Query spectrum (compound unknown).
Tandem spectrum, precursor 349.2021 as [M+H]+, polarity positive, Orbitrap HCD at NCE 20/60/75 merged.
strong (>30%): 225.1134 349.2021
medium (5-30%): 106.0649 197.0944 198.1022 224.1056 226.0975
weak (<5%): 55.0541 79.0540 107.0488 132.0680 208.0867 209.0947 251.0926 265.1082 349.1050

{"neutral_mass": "348.1950", "precursor_ion": "C21H25N4O+", "formula": "C21H24N4O", "name": "3-CYCLOPENTYL-N-(4-{7-METHYLIMIDAZO[1,2-A]PYRIMIDIN-2-YL}PHENYL)PROPANAMIDE", "smiles": "Cc1ccn2cc(-c3ccc(NC(=O)CCC4CCCC4)cc3)nc2n1"}
